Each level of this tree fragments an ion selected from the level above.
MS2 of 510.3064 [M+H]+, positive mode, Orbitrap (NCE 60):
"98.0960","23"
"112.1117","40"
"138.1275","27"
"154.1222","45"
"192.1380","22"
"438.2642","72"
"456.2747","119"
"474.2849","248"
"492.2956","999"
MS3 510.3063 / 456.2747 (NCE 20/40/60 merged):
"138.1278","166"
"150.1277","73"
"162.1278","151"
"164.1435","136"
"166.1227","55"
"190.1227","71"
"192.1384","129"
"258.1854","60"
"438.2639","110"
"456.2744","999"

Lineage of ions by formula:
C27H44NO8+, minus H6O3 gives C27H38NO5+
Write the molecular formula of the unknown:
C27H43NO8
In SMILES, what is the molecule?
CC1CCC2N(C1)CC1C(C(O)C(O)C3(O)C1CC14OC5(O)C(O)CCC1(C)C5CC(O)C34)C2(C)O
What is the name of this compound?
Germine
Family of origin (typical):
Melanthiaceae
